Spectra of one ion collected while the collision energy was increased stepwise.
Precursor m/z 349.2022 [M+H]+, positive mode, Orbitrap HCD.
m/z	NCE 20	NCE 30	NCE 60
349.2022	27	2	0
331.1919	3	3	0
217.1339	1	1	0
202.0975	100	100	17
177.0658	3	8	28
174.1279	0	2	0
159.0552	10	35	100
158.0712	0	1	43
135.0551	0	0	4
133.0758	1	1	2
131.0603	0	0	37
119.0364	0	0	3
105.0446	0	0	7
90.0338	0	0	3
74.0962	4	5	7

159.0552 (C9H7N2O+) becomes the base peak at high energy, while 202.0975 (C11H12N3O+) holds that role at low energy.
Fragments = 202.0975 C11H12N3O+, 159.0552 C9H7N2O+, 158.0712 C9H8N3+, 131.0603 C8H7N2+
Formula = C21H24N4O
Smiles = CCc1ccc(C2CNCCN2C(=O)c2nc(C)n3ccccc23)cc1
